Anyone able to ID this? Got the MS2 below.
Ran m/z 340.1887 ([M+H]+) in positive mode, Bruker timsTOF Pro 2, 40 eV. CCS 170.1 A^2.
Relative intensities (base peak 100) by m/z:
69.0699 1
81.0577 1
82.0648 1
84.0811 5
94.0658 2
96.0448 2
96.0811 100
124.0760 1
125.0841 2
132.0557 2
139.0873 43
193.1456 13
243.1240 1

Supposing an [M+H]+ ion, M works out to 340.1887 - 1.0073 = 339.1814 Da.
Taking C17H21N7O from the 34 candidates at 10 ppm (+2.0 ppm error, RDBE 11).
Explaining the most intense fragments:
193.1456 C10H17N4+, loss of C7H5N3O
96.0811 C6H10N+, loss of C11H12N6O
84.0811 C5H10N+, loss of C12H12N6O
It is 2-[5-({2-[(3,5-dimethyl-1H-1,2,4-triazol-1-yl)methyl]pyrrolidin-1-yl}methyl)-1,2,4-oxadiazol-3-yl]pyridine, C17H21N7O; SMILES string Cc1nc(C)n(CC2CCCN2Cc2nc(-c3ccccn3)no2)n1.
